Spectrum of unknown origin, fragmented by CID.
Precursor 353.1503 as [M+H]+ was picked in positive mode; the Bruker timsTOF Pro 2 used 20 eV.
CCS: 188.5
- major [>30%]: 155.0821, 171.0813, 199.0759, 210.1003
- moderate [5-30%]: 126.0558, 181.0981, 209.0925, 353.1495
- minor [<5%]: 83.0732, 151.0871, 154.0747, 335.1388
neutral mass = 352.1423
precursor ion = C20H21N2O4+
fragments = 210.1003 C10H14N2O3+; 209.0925 C10H13N2O3+; 199.0759 C13H11O2+; 181.0981 C9H13N2O2+; 171.0813 C12H11O+; 155.0821 C7H11N2O2+; 151.0871 C8H11N2O+; 126.0558 C6H8NO2+
formula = C20H20N2O4
rdbe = 12
groups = amide, alcohol, benzene ring
smiles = CC(Oc1cccc2ccccc12)C(=O)N1CC(c2cc(CO)on2)C1
